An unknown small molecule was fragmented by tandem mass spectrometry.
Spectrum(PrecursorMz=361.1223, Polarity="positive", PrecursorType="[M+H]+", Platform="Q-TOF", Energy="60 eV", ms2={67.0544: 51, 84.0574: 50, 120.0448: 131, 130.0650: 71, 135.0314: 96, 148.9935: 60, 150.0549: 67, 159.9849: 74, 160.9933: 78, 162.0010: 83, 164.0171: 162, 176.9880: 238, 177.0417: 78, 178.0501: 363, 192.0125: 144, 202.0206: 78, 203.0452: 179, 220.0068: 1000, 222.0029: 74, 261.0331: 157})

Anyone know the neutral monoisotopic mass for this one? 360.1144. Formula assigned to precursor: C18H21N2O4S+. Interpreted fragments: 261.0331 C12H9N2O3S+; 220.0068 C10H6NO3S+; 203.0452 C10H7N2O3+; 202.0206 C10H6N2OS+; 67.0544 C5H7+. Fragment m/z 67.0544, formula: C5H7+. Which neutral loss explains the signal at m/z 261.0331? C6H12O. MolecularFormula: C18H20N2O4S. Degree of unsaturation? 10. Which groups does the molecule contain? ester, methoxy, thioether, benzene ring, pyrimidine. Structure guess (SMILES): C=CCSc1nc2cc(C(=O)OC)ccc2c(=O)n1CC1CCCO1. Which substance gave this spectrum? methyl 4-oxo-3-[(oxolan-2-yl)methyl]-2-(prop-2-en-1-ylsulfanyl)-3,4-dihydroquinazoline-7-carboxylate.
